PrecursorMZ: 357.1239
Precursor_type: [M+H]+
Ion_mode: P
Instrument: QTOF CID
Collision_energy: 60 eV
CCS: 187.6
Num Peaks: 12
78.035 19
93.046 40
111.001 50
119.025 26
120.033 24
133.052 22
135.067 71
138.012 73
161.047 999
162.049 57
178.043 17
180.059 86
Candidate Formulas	C9H21ClF4N6S (-1.9 ppm), C17H17ClN6O (+3.9 ppm), C17H25ClN2S2 (+5.2 ppm), C13H23F2N2O3PS (+8.8 ppm); 99 CHNOPSFCl formulas within 10 ppm
Formula	C17H17ClN6O
Fragments	180.059 C10H11ClN+; 161.047 C7H5N4O+; 138.012 C7H5ClN+
Rdbe	12
Smiles	O=C(Nc1nc2ccccn2n1)NC1CCN(c2cccc(Cl)c2)C1
